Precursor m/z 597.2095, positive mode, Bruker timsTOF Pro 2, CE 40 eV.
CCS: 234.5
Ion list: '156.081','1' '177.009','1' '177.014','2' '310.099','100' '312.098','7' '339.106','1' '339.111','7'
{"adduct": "[2M+Na]+", "neutral_mass": "287.1092", "formula": "C15H17N3OS", "groups": "urea, benzene ring, thiazole", "smiles": "Cc1csc(CNC(=O)N2CCc3ccccc3C2)n1"}
